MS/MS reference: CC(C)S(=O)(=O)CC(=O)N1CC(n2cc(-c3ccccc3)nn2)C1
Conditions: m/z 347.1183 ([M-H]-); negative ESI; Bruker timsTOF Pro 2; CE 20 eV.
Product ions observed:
107.0165(76) "C3H7O2S-";
116.0508(282);
142.0665(42);
144.0573(544) "C8H6N3-";
147.0124(276) "C5H7O3S-";
176.0383(45) "C6H10NO3S-";
202.0529(25) "C8H12NO3S-";
213.1038(56);
319.1134(739);
347.1191(999) "C16H19N4O3S-"
Ion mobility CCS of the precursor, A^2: 183.2
